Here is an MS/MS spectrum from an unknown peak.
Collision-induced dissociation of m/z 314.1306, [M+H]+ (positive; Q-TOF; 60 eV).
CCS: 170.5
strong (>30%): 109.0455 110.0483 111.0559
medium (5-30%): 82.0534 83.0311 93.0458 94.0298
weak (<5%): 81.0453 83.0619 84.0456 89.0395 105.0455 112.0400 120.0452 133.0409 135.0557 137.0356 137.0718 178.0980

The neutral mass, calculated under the [M+H]+ assumption, is 314.1306 - 1.0073 = 313.1233 Da.
Elemental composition C17H16FN3O2 (+2.1 ppm, RDBE 11), picked from 35 formulas within 10 ppm.
With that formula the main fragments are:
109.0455 C7H6F+, loss of C10H11N3O2; fluorobenzyl
82.0534 C4H6N2+, loss of C13H11FNO2
Explained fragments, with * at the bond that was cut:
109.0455 *Cc1cccc(F)c1
Hence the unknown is N#CCCCOc1cccnc1NC(=O)Cc1cccc(F)c1, corresponding to C17H16FN3O2.
